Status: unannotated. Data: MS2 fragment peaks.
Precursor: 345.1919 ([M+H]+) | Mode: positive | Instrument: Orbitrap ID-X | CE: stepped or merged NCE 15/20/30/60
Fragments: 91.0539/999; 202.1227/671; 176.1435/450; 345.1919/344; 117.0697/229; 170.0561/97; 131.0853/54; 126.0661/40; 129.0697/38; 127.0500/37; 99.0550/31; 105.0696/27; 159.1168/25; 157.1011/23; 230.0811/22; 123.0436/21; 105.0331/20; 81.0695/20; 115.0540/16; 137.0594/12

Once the [M+H]+ adduct is accounted for, M = 345.1919 - 1.0073 = 344.1846 Da.
My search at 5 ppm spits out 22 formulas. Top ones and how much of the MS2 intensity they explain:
C18H24N4O3 -0.6 ppm, 100%
C12H25N8O2P +2.4 ppm, 96%
C11H21FN10O2 +3.9 ppm, 96%
C18H27ClF2N2 +4.5 ppm, 87%
Peak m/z 170.0561 is consistent with C6H8N3O3+, a subformula of C18H24N4O3 but not of C12H25N8O2P.
C18H24N4O3 is favoured by the fragmentation data (-0.6 ppm; RDBE 9).
MS2 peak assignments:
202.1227 C13H16NO+, loss of C5H9N3O2
176.1435 C12H18N+, loss of C6H7N3O3
170.0561 C6H8N3O3+, loss of C12H17N
131.0853 C10H11+, loss of C8H14N4O3
129.0697 C10H9+, loss of C8H16N4O3
127.0500 C5H7N2O2+, loss of C13H18N2O
126.0661 C5H8N3O+, loss of C13H17NO2
117.0697 C9H9+, loss of C9H16N4O3
91.0539 C7H7+, loss of C11H18N4O3; benzyl/tropylium
Record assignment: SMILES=O=C(NCCN1C(=O)CNC1=O)N1CCC(Cc2ccccc2)CC1; formula=C18H24N4O3
